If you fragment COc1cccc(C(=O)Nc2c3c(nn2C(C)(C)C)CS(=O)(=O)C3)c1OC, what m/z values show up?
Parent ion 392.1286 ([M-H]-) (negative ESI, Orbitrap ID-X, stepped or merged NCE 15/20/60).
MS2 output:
abundant: 328.165 [C18H22N3O3-]. less abundant: 106.040	198.043	225.054	392.126 [C18H22N3O5S-]. low abundance: 41.998 [CNO-]	52.019	79.030	107.024	134.035	213.066	224.046 [C12H6N3O2-]	226.062 [C12H8N3O2-]	240.077 [C13H10N3O2-]	271.095 [C14H13N3O3-].
